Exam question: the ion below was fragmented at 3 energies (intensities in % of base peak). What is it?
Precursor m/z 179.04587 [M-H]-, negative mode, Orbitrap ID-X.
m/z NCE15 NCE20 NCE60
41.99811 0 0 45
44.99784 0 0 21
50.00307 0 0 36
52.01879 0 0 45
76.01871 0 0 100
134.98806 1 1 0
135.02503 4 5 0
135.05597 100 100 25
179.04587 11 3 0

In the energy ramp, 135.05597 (C7H7N2O-) starts as the base peak and 76.01871 (C5H2N-) ends as it.
- Exercise: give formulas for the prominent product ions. 135.05597 C7H7N2O-, 76.01871 C5H2N-, 44.99784 CHO2-, 41.99811 CNO-
- Which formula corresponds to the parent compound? C8H8N2O3
- Compound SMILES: CNC(=O)c1ccc(C(=O)O)cn1
